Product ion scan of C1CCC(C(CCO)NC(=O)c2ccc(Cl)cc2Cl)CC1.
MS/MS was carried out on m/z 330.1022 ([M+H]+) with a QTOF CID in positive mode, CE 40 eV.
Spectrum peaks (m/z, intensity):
+++ (over 30%): 81.0702, 172.9563, 189.9828
++ (5 to 30%): 67.0546, 79.0545, 95.0863, 123.1175, 144.9614
Ion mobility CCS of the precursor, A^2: 175.6
